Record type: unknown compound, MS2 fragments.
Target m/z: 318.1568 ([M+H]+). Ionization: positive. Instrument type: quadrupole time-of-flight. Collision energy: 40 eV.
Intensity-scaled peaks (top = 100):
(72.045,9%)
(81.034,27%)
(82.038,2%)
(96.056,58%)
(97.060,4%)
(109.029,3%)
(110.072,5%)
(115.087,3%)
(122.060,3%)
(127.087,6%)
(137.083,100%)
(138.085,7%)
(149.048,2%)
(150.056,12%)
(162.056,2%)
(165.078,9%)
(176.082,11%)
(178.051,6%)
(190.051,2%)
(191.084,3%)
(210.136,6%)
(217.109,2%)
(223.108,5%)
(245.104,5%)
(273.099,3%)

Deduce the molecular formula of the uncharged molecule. C15H19N5O3
Tentative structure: Cc1nnc2n1CC(C(=O)N(C)C)N(C(=O)Cc1ccoc1)C2
Common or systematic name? 7-[2-(furan-3-yl)acetyl]-N,N,3-trimethyl-5H,6H,7H,8H-[1,2,4]triazolo[4,3-a]pyrazine-6-carboxamide
